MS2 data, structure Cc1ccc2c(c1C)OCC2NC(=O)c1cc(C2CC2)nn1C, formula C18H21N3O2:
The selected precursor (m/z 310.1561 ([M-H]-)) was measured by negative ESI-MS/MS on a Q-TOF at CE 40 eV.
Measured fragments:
abundant (over 30%): 121.066, 135.081, 145.066, 146.061. less abundant (5 to 30%): 107.061, 121.076, 161.061, 163.087, 188.072, 188.084. low abundance (up to 5%): 144.056, 310.156.
